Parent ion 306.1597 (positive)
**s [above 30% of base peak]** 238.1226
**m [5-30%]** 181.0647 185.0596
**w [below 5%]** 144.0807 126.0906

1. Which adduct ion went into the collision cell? [M+H-H2O]+
2. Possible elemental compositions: C11H22F5N3O2 (-0.7 ppm), C19H21N3O2 (-1.2 ppm), C10H23FN7O2P (-1.5 ppm), C12H18FN9O (+3.6 ppm); 14 CHNOPSFCl formulas within 5 ppm
3. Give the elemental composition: C19H21N3O2
4. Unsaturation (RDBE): 11
5. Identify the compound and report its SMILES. CC(C)C(NC(=O)c1ccccc1)C(=O)NN=Cc1ccccc1
6. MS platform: Orbitrap ID-X
7. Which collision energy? NCE 30
